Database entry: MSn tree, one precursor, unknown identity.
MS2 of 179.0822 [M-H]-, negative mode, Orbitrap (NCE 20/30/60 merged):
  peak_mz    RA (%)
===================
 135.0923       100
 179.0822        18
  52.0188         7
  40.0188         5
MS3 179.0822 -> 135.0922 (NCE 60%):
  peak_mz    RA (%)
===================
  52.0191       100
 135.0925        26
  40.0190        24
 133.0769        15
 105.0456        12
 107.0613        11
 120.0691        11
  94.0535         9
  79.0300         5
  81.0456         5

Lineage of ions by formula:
C9H11N2O2- -(CO2)-> C8H11N2-
Identify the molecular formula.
C9H12N2O2
Please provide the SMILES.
O=C(O)c1n[nH]c2c1CCCCC2
